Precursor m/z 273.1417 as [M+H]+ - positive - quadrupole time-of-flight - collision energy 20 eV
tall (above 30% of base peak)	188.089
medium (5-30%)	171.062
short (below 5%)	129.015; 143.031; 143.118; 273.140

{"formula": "C13H18F2N2O2", "smiles": "CC(C)NC(=O)NC(C)COc1ccc(F)cc1F"}
